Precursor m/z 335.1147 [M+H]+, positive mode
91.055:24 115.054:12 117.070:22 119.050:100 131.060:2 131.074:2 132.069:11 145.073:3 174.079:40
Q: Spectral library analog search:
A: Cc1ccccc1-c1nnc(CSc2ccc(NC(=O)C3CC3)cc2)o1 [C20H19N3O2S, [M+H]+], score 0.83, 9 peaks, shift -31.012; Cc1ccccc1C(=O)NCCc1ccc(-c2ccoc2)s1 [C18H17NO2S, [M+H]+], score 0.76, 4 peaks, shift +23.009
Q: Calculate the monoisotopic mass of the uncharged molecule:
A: 334.1066
Q: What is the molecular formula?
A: C18H14N4O3
Q: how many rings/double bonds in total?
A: 14
Q: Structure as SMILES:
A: Cc1cccc(-c2nnc(COc3cccc(-c4nnco4)c3)o2)c1
Q: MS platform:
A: Bruker timsTOF Pro 2
Q: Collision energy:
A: 40 eV
Q: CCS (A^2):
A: 178.1
